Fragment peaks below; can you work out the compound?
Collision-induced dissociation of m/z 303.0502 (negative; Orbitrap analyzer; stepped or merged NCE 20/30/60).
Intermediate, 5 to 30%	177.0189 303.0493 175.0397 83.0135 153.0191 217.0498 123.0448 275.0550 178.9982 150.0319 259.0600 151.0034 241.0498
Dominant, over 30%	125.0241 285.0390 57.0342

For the [M-H]- case the neutral comes to 303.0502 + 1.0073 = 304.0575 Da.
Candidates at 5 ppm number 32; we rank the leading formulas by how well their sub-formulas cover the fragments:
C13H14F2O4S -2.0 ppm, 100%
C15H12O7 -2.7 ppm, 100%
C9H13N4O6P +0.7 ppm, 98%
C8H15ClF2N4O2S +0.8 ppm, 98%
C10H13ClN4O5 +0.1 ppm, 94%
Rather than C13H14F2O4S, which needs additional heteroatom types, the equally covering C15H12O7 is selected (-2.7 ppm, RDBE 10).
Diagnostic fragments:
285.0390 C15H9O6-, loss of water (H2O)
275.0550 C14H11O6-, loss of carbon monoxide (CO)
217.0498 C12H9O4-, loss of C3H2O3
178.9982 C8H3O5-, loss of C7H8O2
177.0189 C9H5O4-, loss of C6H6O3
153.0191 C7H5O4-, loss of C8H6O3
150.0319 C8H6O3-, loss of C7H5O4
125.0241 C6H5O3-, loss of C9H6O4
123.0448 C7H7O2-, loss of C8H4O5
Pieces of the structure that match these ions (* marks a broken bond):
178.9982 *Oc1cc(O)cc(O)c1C(=O)C(*)O
153.0191 *Oc1cc(O)cc(O)c1C(*)=O
150.0319 *C(O)C(*)c1ccc(O)c(O)c1
125.0241 *Oc1cc(O)cc(O)c1*
This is Taxifolin (C15H12O7): O=C1c2c(O)cc(O)cc2OC(c2ccc(O)c(O)c2)C1O
Which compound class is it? Phenylpropanoids and polyketides > Flavonoids > Flavans
Which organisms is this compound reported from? Silybum marianum, Pinus sylvestris, Acacia mearnsii, among others
